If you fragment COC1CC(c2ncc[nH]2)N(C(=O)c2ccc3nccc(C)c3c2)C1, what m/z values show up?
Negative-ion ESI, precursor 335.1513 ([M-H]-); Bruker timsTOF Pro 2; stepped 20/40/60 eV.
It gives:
105.046:305
117.047:48
167.061:182
185.072:312
303.126:999
335.152:113
Ion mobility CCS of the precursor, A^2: 179.8
